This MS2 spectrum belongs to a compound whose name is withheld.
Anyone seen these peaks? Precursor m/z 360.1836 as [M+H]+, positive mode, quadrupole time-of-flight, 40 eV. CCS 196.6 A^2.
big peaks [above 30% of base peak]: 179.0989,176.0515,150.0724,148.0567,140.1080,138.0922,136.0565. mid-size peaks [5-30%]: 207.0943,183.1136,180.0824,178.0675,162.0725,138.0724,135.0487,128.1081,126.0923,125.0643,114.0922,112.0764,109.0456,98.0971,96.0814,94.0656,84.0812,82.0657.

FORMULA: C18H22FN5O2
SMILES: Cc1cc(F)ccc1-n1cc(C(=O)NCC2CN(C3CC3)CCO2)nn1
